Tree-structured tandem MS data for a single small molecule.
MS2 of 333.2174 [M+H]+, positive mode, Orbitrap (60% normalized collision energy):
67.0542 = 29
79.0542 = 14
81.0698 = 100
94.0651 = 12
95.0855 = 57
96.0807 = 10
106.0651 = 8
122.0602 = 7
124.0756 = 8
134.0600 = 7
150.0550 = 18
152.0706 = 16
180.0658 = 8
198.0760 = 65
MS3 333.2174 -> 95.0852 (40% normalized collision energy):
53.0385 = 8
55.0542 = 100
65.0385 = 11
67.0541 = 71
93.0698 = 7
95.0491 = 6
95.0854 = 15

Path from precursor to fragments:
C19H29N2O3+ -(C12H18N2O3)-> C7H11+
What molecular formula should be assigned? C19H28N2O3
Elucidated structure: O=C(NC1CCC2CCCCC2C1)c1coc(C2CCOCC2)n1
